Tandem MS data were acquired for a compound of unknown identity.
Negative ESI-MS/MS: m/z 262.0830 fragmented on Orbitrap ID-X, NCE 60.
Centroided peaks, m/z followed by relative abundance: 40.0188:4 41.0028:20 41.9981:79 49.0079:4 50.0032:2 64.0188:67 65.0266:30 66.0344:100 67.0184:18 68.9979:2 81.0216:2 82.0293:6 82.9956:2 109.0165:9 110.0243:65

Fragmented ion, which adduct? [M-H]-
Give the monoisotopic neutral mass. 263.0906
Are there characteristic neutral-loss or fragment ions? 41.9981 = cyanate
Empirical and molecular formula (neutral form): C12H13N3O4
Please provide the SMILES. Cc1c(CNC(=O)c2ccc(C(=O)O)o2)cnn1C
